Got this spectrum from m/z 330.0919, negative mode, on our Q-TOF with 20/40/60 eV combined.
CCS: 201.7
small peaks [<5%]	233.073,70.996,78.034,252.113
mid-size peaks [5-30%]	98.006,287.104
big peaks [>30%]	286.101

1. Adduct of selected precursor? [M-H]-
2. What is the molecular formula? C16H17N3O3S
3. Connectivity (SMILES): Cc1csc(C2(NC(=O)c3cccc(C(=O)O)n3)CCCC2)n1
